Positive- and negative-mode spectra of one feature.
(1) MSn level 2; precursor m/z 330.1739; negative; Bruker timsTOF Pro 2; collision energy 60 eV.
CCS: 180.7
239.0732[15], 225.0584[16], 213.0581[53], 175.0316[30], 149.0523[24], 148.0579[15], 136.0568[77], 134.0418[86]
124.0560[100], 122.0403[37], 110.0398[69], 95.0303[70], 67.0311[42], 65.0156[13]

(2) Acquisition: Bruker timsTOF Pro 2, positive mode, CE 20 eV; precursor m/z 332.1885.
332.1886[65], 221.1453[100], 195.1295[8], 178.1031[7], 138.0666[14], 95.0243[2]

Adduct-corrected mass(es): 331.1812 from 330.1739 as [M-H]-; 331.1812 from 332.1885 as [M+H]+.
1. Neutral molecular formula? C17H22FN5O
2. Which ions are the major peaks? from the [M-H]- precursor, 136.0568 C8H7FN-; 134.0418 C8H5FN-; 124.0560 C7H7FN-; 110.0398 C6H5FN-; 95.0303 C6H4F-
3. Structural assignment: CC(NC(=O)c1cc[nH]n1)c1cc(F)ccc1N1CCN(C)CC1
